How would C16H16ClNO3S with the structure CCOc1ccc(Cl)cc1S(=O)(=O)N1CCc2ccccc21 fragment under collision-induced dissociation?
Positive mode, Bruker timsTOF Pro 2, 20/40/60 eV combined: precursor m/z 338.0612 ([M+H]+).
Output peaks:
s (over 30%) at m/z 118.066 [C8H8N+] / 119.073 [C8H9N+].
m (5 to 30%) at m/z 91.054 [C7H7+].
w (up to 5%) at m/z 134.060 / 182.028 [C8H8NO2S+] / 338.061 [C16H17ClNO3S+].
